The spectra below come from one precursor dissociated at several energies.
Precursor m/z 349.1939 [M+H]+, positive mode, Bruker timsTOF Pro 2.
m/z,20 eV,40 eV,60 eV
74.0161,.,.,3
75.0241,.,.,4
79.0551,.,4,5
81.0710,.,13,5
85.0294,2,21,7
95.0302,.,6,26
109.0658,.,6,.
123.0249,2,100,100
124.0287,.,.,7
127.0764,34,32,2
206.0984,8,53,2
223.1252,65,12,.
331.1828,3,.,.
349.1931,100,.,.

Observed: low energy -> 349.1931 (C19H26FN2O3+) base peak; high energy -> 123.0249 (C7H4FO+) base peak.
FRAGMENTS	223.1252 C12H16FN2O+, 206.0984 C12H13FNO+, 127.0764 C7H11O2+, 123.0249 C7H4FO+, 95.0302 C6H4F+, 85.0294 C4H5O2+, 81.0710 C6H9+
FORMULA	C19H25FN2O3
SMILES	O=C(CCC1CCCO1)NC1CCN(C(=O)c2ccccc2F)CC1
